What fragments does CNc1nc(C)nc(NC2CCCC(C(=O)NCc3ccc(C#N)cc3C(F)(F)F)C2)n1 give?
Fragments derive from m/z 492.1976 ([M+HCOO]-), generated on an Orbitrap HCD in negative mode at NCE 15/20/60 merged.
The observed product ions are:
446.1907(100)
159.0363(35)
386.1722(32)
138.0785(9)
174.0233(9)
170.0223(8)
426.1845(7)
289.1083(6)
406.1786(5)
360.1930(4)
264.1136(4)
82.0410(4)
330.1343(3)
55.0300(3)
246.1355(2)
44.9980(2)
